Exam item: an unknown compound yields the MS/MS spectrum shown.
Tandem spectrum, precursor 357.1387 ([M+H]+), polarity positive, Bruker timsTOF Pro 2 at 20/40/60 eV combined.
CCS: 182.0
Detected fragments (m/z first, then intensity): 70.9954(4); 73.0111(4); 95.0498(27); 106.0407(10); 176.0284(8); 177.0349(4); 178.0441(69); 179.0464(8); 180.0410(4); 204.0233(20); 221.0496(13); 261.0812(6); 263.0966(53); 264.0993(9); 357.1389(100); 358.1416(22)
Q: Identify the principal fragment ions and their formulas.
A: 263.0966 C12H15N4OS+; 178.0441 C8H8N3S+; 95.0498 C6H7O+
Q: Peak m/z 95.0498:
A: C6H7O+
Q: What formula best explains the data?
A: C18H20N4O2S
Q: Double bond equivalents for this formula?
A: 11
Q: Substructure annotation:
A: amide, furan, thiazole, pyrimidine
Q: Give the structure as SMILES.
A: N(Cc1ccc(C)o1)(C(=O)c1sc(-c2ncccn2)nc1C)C(C)C
